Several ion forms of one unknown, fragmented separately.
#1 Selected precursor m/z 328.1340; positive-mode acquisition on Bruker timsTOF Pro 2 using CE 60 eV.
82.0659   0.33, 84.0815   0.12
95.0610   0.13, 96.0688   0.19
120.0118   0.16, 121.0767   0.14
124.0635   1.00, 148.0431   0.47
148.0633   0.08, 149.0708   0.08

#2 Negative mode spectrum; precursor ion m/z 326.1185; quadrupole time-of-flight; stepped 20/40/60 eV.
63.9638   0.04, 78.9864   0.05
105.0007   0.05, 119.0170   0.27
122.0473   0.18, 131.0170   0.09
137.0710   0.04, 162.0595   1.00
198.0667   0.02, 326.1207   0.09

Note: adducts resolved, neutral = 327.1267 from 328.1340 as [M+H]+; 327.1258 from 326.1185 as [M-H]-.
Q: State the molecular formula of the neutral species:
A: C14H21N3O4S
Q: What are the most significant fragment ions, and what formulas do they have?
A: from the [M-H]- precursor, 162.0595 C6H12NO2S-; 131.0170 C5H7O2S-; 119.0170 C4H7O2S-; 105.0007 C3H5O2S-; 78.9864 CH3O2S-
Q: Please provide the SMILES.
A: COc1ncc(C)cc1NC(=O)CC1CS(=O)(=O)CCN1C
